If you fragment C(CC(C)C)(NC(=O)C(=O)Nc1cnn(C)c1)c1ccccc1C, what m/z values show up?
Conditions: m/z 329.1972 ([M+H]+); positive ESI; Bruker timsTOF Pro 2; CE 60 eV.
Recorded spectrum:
above 30% of base peak:
105.071 [C8H9+] 124.051 [C5H6N3O+]
5-30%:
77.040 [C6H5+] 79.055 [C6H7+] 81.046 [C4H5N2+] 82.053 [C4H6N2+] 96.056 [C4H6N3+] 97.040 103.055 [C8H7+] 107.025 [C5H3N2O+]
below 5%:
69.046 [C3H5N2+] 109.028
